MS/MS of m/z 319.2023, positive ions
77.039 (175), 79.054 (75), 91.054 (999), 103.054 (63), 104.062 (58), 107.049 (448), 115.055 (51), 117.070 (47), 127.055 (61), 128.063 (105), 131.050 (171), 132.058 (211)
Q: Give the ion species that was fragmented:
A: [M+H]+
Q: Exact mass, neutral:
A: 318.1943
Q: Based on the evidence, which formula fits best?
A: C18H26N2O3
Q: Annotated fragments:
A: 132.058 C9H8O+, 131.050 C9H7O+, 128.063 C10H8+, 107.049 C7H7O+, 103.054 C8H7+, 91.054 C7H7+, 79.054 C6H7+, 77.039 C6H5+
Q: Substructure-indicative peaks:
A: 91.054 = benzyl/tropylium, 77.039 = phenyl
Q: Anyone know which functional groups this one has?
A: amide, methoxy, tertiary amine, benzene ring, pyrrolidine
Q: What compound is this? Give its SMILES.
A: CNC(=O)C1(COC)CCCN1Cc1ccccc1OC1CC1
Q: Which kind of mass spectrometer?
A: Bruker timsTOF Pro 2
Q: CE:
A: 60 eV
Q: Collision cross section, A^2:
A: 173.3
